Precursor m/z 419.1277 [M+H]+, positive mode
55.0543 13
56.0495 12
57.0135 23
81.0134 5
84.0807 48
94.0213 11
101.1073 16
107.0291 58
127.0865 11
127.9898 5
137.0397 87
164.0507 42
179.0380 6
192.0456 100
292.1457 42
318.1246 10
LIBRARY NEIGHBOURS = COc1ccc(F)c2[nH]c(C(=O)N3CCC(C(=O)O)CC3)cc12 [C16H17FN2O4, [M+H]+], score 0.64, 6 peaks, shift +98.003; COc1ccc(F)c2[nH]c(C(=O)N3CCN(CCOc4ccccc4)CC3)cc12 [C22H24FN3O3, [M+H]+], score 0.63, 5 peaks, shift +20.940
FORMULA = C20H20ClFN4O3
FRAGMENTS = 292.1457 C15H19FN3O2+; 192.0456 C10H7FNO2+; 164.0507 C9H7FNO+; 127.0865 C6H11N2O+; 101.1073 C5H13N2+; 84.0807 C5H10N+; 56.0495 C3H6N+; 55.0543 C4H7+
SMILES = COc1ccc(F)c2[nH]c(C(=O)NC3CCN(C(=O)c4cc(Cl)c[nH]4)CC3)cc12
NAME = N-[1-(4-chloro-1H-pyrrole-2-carbonyl)piperidin-4-yl]-7-fluoro-4-methoxy-1H-indole-2-carboxamide
INSTRUMENT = Orbitrap ID-X, MSn scans merged into one pseudo-MS2
COLLISION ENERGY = NCE 20/30/40/60 merged
